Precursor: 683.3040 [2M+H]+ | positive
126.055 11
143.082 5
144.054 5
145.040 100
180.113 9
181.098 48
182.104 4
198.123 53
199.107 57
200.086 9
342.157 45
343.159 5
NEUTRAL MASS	341.1488
FORMULA	C17H19N5O3
SMILES	CNC(=O)C1CC(=O)N(C2CN(C(=O)c3c[nH]c4cccnc34)C2)C1
INSTRUMENT	Bruker timsTOF Pro 2
COLLISION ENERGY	60 eV
CCS	247.3
